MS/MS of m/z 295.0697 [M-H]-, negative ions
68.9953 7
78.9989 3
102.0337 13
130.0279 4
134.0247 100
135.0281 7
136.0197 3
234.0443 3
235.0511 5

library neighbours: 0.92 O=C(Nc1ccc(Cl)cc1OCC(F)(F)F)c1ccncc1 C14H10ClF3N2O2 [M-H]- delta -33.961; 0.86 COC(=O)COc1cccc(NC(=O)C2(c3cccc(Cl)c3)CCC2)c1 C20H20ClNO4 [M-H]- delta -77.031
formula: C14H11F3N2O2
fragments: 134.0247 C7H4NO2-; 102.0337 C7H4N-; 68.9953 CF3-
smiles: FC(F)(F)COc1ccccc1NC(=O)c1ccncc1
name: N-[2-(2,2,2-trifluoroethoxy)phenyl]pyridine-4-carboxamide
instrument: Bruker timsTOF Pro 2
collision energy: 40 eV
ccs: 170.8
